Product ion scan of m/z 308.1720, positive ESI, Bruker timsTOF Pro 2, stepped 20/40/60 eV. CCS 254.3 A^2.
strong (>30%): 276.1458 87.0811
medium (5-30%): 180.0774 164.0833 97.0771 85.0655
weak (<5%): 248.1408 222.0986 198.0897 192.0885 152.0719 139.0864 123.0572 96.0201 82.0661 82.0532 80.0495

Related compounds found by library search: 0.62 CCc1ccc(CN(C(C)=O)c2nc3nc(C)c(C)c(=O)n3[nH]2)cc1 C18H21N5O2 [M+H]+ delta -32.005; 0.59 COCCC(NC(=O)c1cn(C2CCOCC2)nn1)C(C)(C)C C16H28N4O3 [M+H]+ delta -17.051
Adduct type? [M+H]+
What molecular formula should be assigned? C14H21N5O3
Annotate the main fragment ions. 276.1458 C13H18N5O2+; 192.0885 C8H10N5O+; 97.0771 C5H9N2+; 87.0811 C5H11O+; 85.0655 C5H9O+
Putative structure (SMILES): CCC(C)(OC)c1noc(-c2cn(C3CCOCC3)nn2)n1
Compound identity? 3-(2-methoxybutan-2-yl)-5-[1-(oxan-4-yl)-1H-1,2,3-triazol-4-yl]-1,2,4-oxadiazole
